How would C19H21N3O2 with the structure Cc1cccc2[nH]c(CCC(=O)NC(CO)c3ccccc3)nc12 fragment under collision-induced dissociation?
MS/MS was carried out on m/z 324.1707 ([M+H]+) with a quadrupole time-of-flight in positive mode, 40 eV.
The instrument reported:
77.040 3
103.055 22
121.066 7
145.077 78
159.093 21
186.103 14
187.087 100
CCS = 183.0
